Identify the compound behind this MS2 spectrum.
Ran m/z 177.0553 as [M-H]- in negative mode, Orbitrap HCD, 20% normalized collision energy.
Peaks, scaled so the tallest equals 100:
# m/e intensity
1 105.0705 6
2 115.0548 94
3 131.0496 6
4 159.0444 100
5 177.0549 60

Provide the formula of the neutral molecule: C10H10O3. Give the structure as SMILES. O=C(O)C1(O)Cc2ccccc2C1.
